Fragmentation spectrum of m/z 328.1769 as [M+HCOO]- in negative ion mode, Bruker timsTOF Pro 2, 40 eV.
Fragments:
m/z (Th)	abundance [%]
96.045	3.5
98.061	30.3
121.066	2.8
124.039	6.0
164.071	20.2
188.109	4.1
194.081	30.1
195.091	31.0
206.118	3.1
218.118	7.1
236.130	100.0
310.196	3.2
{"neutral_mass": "283.1784", "precursor_ion": "C16H26NO6-", "fragments": "236.130 C13H18NO3-, 195.091 C10H13NO3-, 194.081 C10H12NO3-, 164.071 C9H10NO2-, 98.061 C5H8NO-", "formula": "C15H25NO4", "rdbe": "4", "groups": "amide, alcohol", "smiles": "CCOC1CC(O)(CNC(=O)C2CC23CCOCC3)C1"}
